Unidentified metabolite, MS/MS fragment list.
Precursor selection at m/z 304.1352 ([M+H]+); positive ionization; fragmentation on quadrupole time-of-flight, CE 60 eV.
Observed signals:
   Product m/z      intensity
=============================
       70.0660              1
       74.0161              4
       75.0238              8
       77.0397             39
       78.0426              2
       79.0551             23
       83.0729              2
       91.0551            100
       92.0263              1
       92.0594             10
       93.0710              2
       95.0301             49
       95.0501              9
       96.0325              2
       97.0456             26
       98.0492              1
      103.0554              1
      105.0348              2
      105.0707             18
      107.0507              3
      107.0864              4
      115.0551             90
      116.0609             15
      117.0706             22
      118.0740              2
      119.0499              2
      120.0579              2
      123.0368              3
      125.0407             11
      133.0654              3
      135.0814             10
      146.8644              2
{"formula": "C17H18FNO3", "smiles": "Cc1ccc(C2CCCN2C(=O)COc2ccccc2F)o1", "name": "2-(2-fluorophenoxy)-1-[2-(5-methylfuran-2-yl)pyrrolidin-1-yl]ethan-1-one"}
